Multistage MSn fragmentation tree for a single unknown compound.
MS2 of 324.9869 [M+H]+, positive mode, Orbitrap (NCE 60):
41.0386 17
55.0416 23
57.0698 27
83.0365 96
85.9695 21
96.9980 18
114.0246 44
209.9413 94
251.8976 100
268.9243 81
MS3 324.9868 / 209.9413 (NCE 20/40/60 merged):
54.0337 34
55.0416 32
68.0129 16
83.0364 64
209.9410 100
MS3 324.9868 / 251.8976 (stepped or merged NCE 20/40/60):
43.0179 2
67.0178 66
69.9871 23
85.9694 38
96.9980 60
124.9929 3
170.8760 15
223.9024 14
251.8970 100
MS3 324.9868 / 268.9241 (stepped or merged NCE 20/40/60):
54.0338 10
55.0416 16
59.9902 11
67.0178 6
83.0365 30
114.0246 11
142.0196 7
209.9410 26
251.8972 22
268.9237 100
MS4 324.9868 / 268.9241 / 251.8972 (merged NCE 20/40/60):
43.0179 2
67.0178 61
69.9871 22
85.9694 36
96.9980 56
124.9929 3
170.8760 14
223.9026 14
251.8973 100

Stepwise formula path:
C9H14IN2OS+, minus C4H11N gives C5H3INOS+
C9H14IN2OS+, minus C4H8 gives C5H6IN2OS+, minus H3N gives C5H3INOS+
Write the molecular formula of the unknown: C9H13IN2OS
Give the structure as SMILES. CCCCSc1nc(=O)c(I)c(C)[nH]1
Any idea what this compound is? 2-(butylsulfanyl)-5-iodo-6-methyl-4-pyrimidinol
